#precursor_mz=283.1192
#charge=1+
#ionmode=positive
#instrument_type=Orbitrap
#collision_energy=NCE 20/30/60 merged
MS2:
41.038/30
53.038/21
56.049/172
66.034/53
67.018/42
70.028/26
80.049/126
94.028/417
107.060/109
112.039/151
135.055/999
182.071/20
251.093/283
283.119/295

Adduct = [M+H]+
Formula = C15H14N4O2
Smiles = COc1ccccc1-c1noc(-c2cnc(C)nc2C)n1
